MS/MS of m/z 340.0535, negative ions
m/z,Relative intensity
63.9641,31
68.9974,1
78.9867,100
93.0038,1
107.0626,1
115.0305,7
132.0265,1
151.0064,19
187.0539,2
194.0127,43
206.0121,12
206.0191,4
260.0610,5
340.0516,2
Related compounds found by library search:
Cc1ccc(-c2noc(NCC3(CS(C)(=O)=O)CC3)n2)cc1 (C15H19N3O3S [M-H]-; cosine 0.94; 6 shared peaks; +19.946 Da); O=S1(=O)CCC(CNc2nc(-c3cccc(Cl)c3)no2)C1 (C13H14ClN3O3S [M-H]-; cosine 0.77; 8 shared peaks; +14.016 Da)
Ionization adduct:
[M-H]-
Determine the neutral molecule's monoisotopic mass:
341.0601
Which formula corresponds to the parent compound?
C14H16ClN3O3S
Identify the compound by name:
3-(4-chlorophenyl)-N-{[1-(methanesulfonylmethyl)cyclopropyl]methyl}-1,2,4-oxadiazol-5-amine
Structure, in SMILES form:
CS(=O)(=O)CC1(CNc2nc(-c3ccc(Cl)cc3)no2)CC1
MS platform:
Bruker timsTOF Pro 2
Energy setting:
40 eV
Collision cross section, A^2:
180.2
